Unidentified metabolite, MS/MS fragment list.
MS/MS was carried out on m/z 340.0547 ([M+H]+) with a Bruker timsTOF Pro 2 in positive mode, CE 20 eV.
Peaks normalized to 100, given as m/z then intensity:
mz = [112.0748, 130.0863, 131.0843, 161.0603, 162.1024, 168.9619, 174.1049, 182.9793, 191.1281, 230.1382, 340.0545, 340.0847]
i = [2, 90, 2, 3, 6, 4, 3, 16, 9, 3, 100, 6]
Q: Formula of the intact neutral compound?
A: C15H18BrNO3
Q: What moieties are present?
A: carboxylic acid, amide, benzene ring, piperidine, aryl bromide
Q: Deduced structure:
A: c1cc(Br)ccc1CCC(=O)N1CCC(C(=O)O)CC1
